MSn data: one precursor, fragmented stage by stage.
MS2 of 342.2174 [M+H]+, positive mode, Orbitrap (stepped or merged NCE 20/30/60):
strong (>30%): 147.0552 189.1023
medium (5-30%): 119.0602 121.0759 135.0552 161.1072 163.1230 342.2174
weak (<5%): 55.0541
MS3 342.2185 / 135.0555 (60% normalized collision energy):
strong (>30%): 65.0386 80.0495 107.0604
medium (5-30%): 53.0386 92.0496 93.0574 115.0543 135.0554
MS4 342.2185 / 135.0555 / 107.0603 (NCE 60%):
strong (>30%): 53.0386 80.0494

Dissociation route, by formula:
C20H28N3O2+, minus C13H21NO gives C7H7N2O+, minus CO gives C6H7N2+
FORMULA	C20H27N3O2
SMILES	O=C(Nc1ccccc1N1CCCC1)NC1C2CCOC2C12CCC2
